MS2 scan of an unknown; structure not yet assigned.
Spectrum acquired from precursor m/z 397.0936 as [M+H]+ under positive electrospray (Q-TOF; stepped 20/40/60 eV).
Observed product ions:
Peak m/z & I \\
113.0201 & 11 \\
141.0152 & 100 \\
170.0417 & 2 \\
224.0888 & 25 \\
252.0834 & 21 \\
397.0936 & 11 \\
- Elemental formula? C19H16ClF3N2O2
- Proposed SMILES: O=C(Nc1ccc(F)cc1Cl)C1CCN(C(=O)c2ccc(F)cc2F)CC1
- Proposed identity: N-(2-chloro-4-fluorophenyl)-1-(2,4-difluorobenzoyl)piperidine-4-carboxamide
